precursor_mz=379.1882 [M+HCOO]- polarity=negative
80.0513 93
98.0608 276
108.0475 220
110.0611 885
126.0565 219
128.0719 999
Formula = C18H26N2O4
Fragments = 128.0719 C6H10NO2-; 126.0565 C6H8NO2-; 110.0611 C6H8NO-; 108.0475 C6H6NO-; 98.0608 C5H8NO-; 80.0513 C5H6N-
Smiles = N(CC1(C(N)=O)CCOCC1)C(=O)CCc1ccc(OCC)cc1
Instrument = Bruker timsTOF Pro 2
Collision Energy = 60 eV
Ccs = 192.7
